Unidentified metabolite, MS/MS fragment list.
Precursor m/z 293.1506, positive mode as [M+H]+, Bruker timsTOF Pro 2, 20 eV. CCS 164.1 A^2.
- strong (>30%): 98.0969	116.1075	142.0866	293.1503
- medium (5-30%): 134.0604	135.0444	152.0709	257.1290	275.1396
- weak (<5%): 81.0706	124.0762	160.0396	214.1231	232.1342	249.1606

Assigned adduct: [M+H]+. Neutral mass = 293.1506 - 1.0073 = 292.1433 Da.
Mass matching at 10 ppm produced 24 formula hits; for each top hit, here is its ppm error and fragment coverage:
C8H20N8O2S +1.1 ppm, 82%
C15H20N2O4 +3.5 ppm, 96%
C10H18F2N6O2 -8.9 ppm, 84%
Formula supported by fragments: C15H20N2O4, +3.5 ppm, RDBE 7.
Consistent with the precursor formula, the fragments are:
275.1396 C15H19N2O3+, loss of water (H2O)
257.1290 C15H17N2O2+, loss of two waters (H4O2)
152.0709 C8H10NO2+, loss of C7H11NO2
142.0866 C7H12NO2+, loss of C8H9NO2
134.0604 C8H8NO+, loss of C7H13NO3
116.1075 C6H14NO+, loss of C9H7NO3
98.0969 C6H12N+, loss of C9H9NO4
Q: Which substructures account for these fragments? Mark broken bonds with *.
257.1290 *C(=O)c1cccc(CNC(=O)N2CC(*)CC(C)C2)c1
152.0709 *NCc1cccc(C(=O)O)c1
142.0866 *C(=O)N1CC(C)CC(O)C1
116.1075 *N1CC(C)CC(O)C1
Verdict: C(NC(=O)N1CC(C)CC(O)C1)c1cccc(C(=O)O)c1 (formula C15H20N2O4).
